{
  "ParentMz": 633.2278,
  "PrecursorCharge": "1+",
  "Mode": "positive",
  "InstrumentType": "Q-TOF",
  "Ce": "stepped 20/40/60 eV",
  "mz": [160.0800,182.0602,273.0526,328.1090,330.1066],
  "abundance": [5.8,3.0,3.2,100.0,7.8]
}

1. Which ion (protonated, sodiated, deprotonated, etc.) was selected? [2M+Na]+
2. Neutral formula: C15H19N3O2S
3. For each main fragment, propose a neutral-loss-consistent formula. 328.1090 C15H19N3NaO2S+
4. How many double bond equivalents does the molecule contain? 8
5. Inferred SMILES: CC1(C)CS(=O)CCN1Cc1nc(-c2ccccc2)no1
